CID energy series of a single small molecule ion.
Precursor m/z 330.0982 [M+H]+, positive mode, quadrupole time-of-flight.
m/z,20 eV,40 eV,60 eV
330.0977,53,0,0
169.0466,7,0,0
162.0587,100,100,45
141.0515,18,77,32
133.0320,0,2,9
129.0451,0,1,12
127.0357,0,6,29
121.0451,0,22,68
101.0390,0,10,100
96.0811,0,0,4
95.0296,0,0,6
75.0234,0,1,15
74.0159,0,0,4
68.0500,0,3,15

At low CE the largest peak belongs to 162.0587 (C6H12NO2S+); by high CE, 101.0390 (C8H5+) is largest.
{"fragments": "162.0587 C6H12NO2S+, 141.0515 C8H7F2+, 127.0357 C7H5F2+, 121.0451 C8H6F+, 101.0390 C8H5+, 75.0234 C6H3+, 68.0500 C4H6N+", "formula": "C15H17F2NO3S", "smiles": "O=C(CCc1cc(F)ccc1F)N1CC2CCS(=O)(=O)C2C1"}
